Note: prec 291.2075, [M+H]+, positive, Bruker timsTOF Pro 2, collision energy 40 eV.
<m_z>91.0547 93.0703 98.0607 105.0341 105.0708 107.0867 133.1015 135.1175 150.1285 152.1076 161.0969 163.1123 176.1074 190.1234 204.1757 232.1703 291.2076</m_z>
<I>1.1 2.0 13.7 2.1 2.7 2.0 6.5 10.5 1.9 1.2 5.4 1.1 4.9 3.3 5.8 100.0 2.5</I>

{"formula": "C17H26N2O2", "smiles": "CC(=O)NC12CC3CC(C1)CC(C(=O)N1CCCC1)(C3)C2"}
